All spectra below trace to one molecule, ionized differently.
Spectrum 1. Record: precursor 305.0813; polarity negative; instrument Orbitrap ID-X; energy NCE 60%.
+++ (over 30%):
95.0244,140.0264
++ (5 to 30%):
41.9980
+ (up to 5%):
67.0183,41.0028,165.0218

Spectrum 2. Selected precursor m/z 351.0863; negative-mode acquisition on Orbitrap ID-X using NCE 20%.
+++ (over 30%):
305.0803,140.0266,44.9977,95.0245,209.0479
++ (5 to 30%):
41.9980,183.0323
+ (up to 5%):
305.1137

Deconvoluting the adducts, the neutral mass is 306.0886 from 305.0813 as [M-H]-; 306.0881 from 351.0863 as [M+HCOO]-.
Question: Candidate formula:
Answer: C14H15ClN4O2
Question: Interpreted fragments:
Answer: from the [M-H]- precursor, 41.9980 CNO-
Question: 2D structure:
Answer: Cc1c(Cl)cccc1NC(=O)NCCn1ncccc1=O
